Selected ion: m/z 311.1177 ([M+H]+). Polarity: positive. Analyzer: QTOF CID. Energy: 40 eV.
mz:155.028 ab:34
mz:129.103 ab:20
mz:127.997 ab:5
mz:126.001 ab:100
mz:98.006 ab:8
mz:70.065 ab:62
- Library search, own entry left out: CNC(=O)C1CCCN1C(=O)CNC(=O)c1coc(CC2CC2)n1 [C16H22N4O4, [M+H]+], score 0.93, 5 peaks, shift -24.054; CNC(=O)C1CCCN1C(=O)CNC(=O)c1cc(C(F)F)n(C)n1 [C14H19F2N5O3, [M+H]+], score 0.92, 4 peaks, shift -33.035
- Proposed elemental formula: C13H18N4O3S
- MS2 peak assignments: 155.028 C6H7N2OS+, 126.001 C5H4NOS+, 70.065 C4H8N+
- Substructure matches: amide, pyrrolidine
- Can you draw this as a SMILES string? N(C)C(=O)C1CCCN1C(=O)CNC(=O)c1cc(C)sn1
